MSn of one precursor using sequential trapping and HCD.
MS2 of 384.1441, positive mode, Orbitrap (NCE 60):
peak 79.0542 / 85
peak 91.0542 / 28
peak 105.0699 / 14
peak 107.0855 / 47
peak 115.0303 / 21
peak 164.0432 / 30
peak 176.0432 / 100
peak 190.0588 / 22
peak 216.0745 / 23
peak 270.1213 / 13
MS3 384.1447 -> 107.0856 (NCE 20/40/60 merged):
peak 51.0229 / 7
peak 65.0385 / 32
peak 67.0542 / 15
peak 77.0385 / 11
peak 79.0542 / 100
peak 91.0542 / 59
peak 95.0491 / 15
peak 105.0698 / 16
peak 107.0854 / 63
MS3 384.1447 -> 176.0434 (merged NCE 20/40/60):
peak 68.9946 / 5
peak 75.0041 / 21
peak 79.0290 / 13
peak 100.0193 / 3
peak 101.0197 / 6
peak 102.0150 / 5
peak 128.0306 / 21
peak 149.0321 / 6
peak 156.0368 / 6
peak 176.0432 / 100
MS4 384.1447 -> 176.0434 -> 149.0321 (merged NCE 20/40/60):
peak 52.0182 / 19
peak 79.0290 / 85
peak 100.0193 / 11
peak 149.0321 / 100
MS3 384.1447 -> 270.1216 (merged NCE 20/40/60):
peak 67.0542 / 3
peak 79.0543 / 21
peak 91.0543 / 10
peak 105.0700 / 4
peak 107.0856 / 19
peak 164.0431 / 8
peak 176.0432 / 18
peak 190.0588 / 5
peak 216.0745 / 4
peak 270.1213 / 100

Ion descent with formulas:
C17H18F4N5O+ -(C9H7F4N5O)-> C8H11+
C17H18F4N5O+ -(C11H13FN2O)-> C6H5F3N3+ -(CHN)-> C5H4F3N2+
C17H18F4N5O+ -(C4H3FN2O)-> C13H15F3N3+
What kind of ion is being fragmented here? [M+H]+. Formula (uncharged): C17H17F4N5O. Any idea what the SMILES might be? Fc1cnc(OCC23CCCC2CN(c2ccc(C(F)(F)F)nn2)C3)nc1.
